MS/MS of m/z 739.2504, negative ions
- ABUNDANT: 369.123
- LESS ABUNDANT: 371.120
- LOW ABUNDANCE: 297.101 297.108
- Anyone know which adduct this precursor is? [2M-H]-
- Candidate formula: C17H23ClN2O5
- Which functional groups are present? carboxylic acid, amide, pyridine, aryl chloride
- Suggested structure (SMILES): CC(C)Oc1ncc(C(=O)N(CCC(=O)O)C2CCOCC2)cc1Cl
- MS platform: Bruker timsTOF Pro 2
- Energy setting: 20 eV
- Collision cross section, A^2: 272.7
